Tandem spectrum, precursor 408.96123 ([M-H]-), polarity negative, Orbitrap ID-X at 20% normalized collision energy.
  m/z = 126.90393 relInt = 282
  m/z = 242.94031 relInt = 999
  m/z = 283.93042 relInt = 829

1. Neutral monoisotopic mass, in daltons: 409.9698
2. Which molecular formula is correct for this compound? C14H11IN4OS
3. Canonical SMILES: CC(=O)c1nnc(-c2cccs2)n1Nc1ccc(I)cc1
